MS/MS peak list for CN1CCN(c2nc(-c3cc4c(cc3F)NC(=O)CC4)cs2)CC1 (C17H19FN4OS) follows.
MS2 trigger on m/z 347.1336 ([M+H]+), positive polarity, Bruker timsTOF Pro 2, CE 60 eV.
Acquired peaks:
161.0641, 501
166.0127, 198
178.0671, 506
180.0288, 562
189.0586, 799
190.0665, 354
192.0287, 297
193.0355, 268
200.0414, 190
202.0332, 212
208.0236, 225
220.0244, 404
221.0309, 477
222.0408, 489
276.0608, 263
290.0763, 1000
CCS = 183.6
